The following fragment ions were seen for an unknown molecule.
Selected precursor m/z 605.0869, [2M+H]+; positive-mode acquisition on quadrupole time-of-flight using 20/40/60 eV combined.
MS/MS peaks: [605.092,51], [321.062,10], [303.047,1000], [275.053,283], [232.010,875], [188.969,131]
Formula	C11H14N2O4S2
Smiles	CC1C(=O)NCCN1C(=O)c1cc(S(C)(=O)=O)cs1
